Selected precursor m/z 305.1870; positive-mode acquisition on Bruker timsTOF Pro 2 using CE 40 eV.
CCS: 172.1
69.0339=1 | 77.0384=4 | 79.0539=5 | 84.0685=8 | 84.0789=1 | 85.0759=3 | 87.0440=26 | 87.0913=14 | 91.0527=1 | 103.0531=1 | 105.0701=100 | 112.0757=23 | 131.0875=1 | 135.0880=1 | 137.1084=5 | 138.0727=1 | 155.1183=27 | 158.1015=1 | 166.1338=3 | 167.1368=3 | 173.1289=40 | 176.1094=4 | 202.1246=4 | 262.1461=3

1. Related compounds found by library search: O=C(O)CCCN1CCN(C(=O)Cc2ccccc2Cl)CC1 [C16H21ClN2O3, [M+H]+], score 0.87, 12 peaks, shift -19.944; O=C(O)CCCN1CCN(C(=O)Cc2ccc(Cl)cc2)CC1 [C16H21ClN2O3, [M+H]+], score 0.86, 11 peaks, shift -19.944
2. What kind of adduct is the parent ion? [M+H]+
3. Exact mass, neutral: 304.1787
4. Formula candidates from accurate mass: C17H24N2O3 (+3.4 ppm), C15H26F2N2S (+4.1 ppm), C15H21FN6 (-4.8 ppm), C12H24F4N2O2 (+7.7 ppm); 17 CHNOPSFCl formulas within 10 ppm
5. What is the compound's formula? C17H24N2O3
6. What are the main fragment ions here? 173.1289 C8H17N2O2+; 155.1183 C8H15N2O+; 112.0757 C6H10NO+; 105.0701 C8H9+; 87.0440 C4H7O2+
7. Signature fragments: 77.0384 = phenyl
8. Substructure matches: carboxylic acid; amide; tertiary amine; benzene ring; piperazine
9. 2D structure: Cc1ccccc1CC(=O)N1CCN(CCCC(=O)O)CC1
